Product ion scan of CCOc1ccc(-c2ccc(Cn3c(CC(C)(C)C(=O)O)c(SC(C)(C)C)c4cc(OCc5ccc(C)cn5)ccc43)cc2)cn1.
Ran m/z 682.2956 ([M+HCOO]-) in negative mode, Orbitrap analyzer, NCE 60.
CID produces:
strong (>30%): 231.072
medium (5-30%): 89.043 [C4H9S-] 184.076 216.048 217.056 372.093 399.116 400.124 401.132 407.140 427.149 428.157 429.164 [C26H25N2O2S-]
weak (<5%): 144.045 175.009 385.101 440.119 455.143 [C27H23N2O3S-]
